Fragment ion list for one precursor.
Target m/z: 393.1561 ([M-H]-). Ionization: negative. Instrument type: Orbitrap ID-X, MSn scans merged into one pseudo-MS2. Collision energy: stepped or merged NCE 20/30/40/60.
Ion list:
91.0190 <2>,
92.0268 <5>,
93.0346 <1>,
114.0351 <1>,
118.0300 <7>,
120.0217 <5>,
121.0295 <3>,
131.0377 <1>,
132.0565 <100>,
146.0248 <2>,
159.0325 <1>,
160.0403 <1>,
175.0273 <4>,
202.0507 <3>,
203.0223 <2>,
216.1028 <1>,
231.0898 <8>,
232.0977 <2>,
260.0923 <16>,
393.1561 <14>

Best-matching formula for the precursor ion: C21H21N4O4-. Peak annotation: 260.0923 C14H14NO4-, 132.0565 C7H6N3-, 118.0300 C7H4NO-. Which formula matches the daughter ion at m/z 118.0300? C7H4NO-. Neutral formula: C21H22N4O4. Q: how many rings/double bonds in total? 13. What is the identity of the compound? N-(1H-1,3-BENZODIAZOL-2-YL)-2-[(2H-1,3-BENZODIOXOL-5-YL)FORMAMIDO]-3-METHYLPENTANAMIDE. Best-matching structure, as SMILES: CCC(C)C(NC(=O)c1ccc2c(c1)OCO2)C(=O)Nc1nc2ccccc2[nH]1.
